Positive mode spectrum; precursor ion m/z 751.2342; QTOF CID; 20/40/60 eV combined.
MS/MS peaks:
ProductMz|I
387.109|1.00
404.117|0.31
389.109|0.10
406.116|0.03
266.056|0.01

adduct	[2M+Na]+
formula	C16H20N4O4S
groups	amide; sulfonamide; benzene ring; pyrazole
smiles	CC(C)(NS(=O)(=O)c1cnn2c1OCCC2)C(=O)Nc1ccccc1
